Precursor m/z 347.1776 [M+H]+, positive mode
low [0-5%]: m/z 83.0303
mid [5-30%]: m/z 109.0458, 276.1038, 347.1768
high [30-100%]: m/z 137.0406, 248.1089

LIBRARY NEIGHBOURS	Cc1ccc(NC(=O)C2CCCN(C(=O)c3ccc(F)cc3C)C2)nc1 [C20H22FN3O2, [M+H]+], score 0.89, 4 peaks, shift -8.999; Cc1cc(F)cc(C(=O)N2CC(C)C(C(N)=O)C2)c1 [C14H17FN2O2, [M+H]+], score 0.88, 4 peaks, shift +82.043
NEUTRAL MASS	346.1693
CANDIDATE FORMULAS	C11H25ClF2N6O2 (+2.2 ppm), C18H28ClFO3 (-2.2 ppm), C19H23FN2O3 (+3.0 ppm), C17H23ClN6 (+8.8 ppm), C16H25ClF2N4 (-9.4 ppm); 56 CHNOPSFCl formulas within 10 ppm
FORMULA	C19H23FN2O3
FRAGMENTS	276.1038 C15H15FNO3+, 248.1089 C14H15FNO2+, 137.0406 C8H6FO+, 109.0458 C7H6F+
RDBE	9
SMILES	O1CCC2C1CC(C(=O)N1CCCC1)N2C(=O)c1ccc(F)c(C)c1
INSTRUMENT	Bruker timsTOF Pro 2
COLLISION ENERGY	20/40/60 eV combined
CCS	179.9
